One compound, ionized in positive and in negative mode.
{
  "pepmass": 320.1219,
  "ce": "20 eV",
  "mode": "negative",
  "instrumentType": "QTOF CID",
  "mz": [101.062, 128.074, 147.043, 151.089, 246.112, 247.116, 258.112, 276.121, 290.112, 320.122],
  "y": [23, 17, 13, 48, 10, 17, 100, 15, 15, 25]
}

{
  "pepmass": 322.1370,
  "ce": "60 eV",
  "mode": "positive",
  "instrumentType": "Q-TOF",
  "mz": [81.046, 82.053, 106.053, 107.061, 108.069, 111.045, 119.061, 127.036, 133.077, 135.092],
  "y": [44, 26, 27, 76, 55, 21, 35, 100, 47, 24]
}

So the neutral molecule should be 321.1292 from 320.1219 as [M-H]-; 321.1297 from 322.1370 as [M+H]+.
FORMULA: C16H17F2N3O2
FRAGMENTS: from the [M+H]+ precursor, 127.036 C7H5F2+; 111.045 C6H7O2+; 108.069 C6H8N2+; 82.053 C4H6N2+
SMILES: c1(C2OCCCC2C(=O)NCc2cc(F)ccc2F)ncc[nH]1
